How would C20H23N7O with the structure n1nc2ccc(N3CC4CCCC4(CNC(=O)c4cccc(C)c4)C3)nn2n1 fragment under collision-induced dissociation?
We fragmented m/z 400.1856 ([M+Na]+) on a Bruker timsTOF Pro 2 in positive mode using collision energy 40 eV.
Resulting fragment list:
strong (>30%): 119.0505 [C8H7O+] 295.1800 81.0538 160.1125 [C11H14N+]
medium (5-30%): 165.1083 91.0561 [C7H7+]
CCS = 193.9
